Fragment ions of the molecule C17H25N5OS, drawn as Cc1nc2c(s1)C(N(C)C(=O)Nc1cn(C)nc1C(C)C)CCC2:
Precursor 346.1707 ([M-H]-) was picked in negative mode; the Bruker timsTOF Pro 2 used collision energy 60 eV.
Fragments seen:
peakList:
  70.997: 100
  95.024: 2
  95.028: 5
  112.021: 12  # C5H6NS-
  123.078: 12
  140.051: 10
  147.093: 3
  164.085: 2  # C8H10N3O-
  181.079: 7  # C9H13N2S-
Collision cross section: 192.4
